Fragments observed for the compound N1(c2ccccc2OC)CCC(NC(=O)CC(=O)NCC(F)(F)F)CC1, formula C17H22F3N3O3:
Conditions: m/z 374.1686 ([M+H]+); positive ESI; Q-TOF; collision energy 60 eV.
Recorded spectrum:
77.039 → 7.8
91.055 → 7.2
93.058 → 8.7 C6H7N+
106.065 → 8.4 C7H8N+
107.049 → 6.4 C7H7O+
118.065 → 5.9 C8H8N+
119.037 → 11.2
120.045 → 87.3 C7H6NO+
121.053 → 100.0 C7H7NO+
130.065 → 18.7 C9H8N+
133.053 → 17.1
134.060 → 43.7 C8H8NO+
136.076 → 68.2 C8H10NO+
146.061 → 15.4
147.068 → 17.9 C9H9NO+
148.075 → 11.9 C9H10NO+
160.076 → 13.7 C10H10NO+
162.092 → 25.6 C10H12NO+
174.092 → 44.3 C11H12NO+
190.124 → 20.8
